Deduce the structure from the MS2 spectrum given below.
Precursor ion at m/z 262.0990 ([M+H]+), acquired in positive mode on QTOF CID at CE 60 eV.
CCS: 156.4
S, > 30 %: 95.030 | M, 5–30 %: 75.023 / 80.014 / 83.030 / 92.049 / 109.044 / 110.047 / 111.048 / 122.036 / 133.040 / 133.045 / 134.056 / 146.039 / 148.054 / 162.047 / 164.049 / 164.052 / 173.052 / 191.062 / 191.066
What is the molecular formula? C13H12FN3O2. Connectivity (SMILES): NC(=O)CCn1nc(-c2ccc(F)cc2)ccc1=O.
